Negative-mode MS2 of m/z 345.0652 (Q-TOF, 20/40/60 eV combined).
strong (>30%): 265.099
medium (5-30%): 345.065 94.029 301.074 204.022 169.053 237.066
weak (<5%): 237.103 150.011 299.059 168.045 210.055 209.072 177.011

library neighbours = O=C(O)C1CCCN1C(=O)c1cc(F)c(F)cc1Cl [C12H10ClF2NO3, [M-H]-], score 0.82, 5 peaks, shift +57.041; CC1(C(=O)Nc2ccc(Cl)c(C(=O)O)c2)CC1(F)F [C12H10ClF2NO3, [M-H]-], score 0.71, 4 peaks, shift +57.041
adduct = [M-H]-
candidate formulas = C17H15ClN2O4 (+1.3 ppm), C10H12ClF5N6 (-2.1 ppm), C14H15FO9 (+7.1 ppm); 112 CHNOPSFCl formulas within 10 ppm
formula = C17H15ClN2O4
smiles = O=C(O)C1CCCN1C(=O)c1ccc(Oc2ccncc2)c(Cl)c1
